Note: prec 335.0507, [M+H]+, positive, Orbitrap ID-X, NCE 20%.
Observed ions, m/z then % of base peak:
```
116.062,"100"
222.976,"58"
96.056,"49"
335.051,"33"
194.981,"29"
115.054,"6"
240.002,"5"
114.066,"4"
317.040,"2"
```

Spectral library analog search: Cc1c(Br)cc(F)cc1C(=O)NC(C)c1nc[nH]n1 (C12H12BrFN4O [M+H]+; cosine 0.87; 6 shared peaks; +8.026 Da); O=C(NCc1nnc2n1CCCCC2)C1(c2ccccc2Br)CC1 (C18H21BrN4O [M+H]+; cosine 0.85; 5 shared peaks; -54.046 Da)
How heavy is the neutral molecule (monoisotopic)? 334.0429
Formula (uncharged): C14H15BrN4O
Looking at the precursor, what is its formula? C14H16BrN4O+
Fragmentation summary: 222.976 C10H8BrO+, 194.981 C9H8Br+, 116.062 C9H8+, 115.054 C9H7+, 96.056 C4H6N3+
Best-matching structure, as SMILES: CC(NC(=O)C1(c2cccc(Br)c2)CC1)c1ncn[nH]1
